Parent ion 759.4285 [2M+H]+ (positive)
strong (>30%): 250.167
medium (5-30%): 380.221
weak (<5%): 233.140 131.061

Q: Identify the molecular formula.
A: C20H25N7O
Q: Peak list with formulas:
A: 380.221 C20H26N7O+, 250.167 C12H20N5O+, 131.061 C8H7N2+
Q: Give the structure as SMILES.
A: c1(C)nc(C(=O)NC)nc(N2CCC(NCc3cccc4cn[nH]c34)C2)c1C
Q: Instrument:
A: Bruker timsTOF Pro 2
Q: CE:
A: 60 eV
Q: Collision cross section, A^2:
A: 260.1
